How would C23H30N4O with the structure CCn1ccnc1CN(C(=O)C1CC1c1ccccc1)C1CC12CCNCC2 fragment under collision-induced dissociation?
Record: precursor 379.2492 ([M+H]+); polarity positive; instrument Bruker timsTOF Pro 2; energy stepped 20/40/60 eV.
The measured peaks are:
{379.250 | 1.00; 109.077 | 0.90; 127.055 | 0.28; 81.045 | 0.14; 235.192 | 0.13; 117.070 | 0.12; 145.065 | 0.11; 97.076 | 0.07; 115.055 | 0.06; 110.097 | 0.05; 126.103 | 0.04; 91.055 | 0.04}
